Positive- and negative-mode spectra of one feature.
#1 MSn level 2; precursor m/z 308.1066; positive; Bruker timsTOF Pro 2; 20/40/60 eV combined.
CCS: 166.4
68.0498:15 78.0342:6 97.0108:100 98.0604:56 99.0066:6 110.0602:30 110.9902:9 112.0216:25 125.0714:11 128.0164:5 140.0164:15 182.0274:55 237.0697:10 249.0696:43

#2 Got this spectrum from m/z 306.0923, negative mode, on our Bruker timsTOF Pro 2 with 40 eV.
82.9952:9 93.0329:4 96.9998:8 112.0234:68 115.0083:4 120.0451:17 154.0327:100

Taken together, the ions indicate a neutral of 307.0993 from 308.1066 as [M+H]+, 307.0996 from 306.0923 as [M-H]-.
formula: C14H17N3O3S
fragments: from the [M-H]- precursor, 154.0327 C7H8NOS-, 112.0234 C5H6NS-, 96.9998 C4H3NS-, 93.0329 C6H5O-, 82.9952 C4H3S-
smiles: CC(=O)NCc1ccc(C(=O)NCc2c(C)noc2C)s1
